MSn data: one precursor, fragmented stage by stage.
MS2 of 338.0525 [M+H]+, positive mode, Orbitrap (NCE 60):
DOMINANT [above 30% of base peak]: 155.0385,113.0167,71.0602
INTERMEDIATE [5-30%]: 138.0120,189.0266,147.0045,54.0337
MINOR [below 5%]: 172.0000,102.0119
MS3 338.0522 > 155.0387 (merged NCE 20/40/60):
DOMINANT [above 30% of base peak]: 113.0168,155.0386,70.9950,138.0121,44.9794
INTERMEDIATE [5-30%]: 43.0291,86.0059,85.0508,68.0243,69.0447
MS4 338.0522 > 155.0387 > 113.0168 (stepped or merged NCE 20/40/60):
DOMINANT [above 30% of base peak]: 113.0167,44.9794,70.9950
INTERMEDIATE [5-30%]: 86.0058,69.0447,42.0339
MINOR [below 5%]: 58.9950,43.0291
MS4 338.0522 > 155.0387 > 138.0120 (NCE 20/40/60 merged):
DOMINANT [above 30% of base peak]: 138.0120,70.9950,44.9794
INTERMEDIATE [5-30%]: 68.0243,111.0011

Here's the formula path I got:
C8H16N7O2S3+ -(C3H9N3O2S2)-> C5H7N4S+ -(CH2N2)-> C4H5N2S+
C8H16N7O2S3+ -(C3H9N3O2S2)-> C5H7N4S+ -(H3N)-> C5H4N3S+
Formula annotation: C8H15N7O2S3. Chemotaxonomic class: Organoheterocyclic compounds > Azoles > Thiazoles. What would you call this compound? famotidine. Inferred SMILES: NC(N)=Nc1nc(CSCCC(N)=NS(N)(=O)=O)cs1.
